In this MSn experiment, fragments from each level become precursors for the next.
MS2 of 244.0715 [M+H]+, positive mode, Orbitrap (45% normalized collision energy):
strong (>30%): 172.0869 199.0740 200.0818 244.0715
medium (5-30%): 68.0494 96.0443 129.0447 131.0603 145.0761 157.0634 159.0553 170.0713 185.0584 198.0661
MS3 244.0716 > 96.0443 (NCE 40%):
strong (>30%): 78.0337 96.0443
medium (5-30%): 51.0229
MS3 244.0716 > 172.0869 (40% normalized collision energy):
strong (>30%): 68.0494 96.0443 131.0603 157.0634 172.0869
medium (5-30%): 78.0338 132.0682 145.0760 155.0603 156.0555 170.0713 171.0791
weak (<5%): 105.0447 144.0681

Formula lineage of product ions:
C12H10N3O3+ -(C2O3)-> C10H10N3+
- Formula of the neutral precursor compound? C12H9N3O3
- What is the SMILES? Cn1c(C(=O)O)cc2c(=O)n3ccccc3nc21
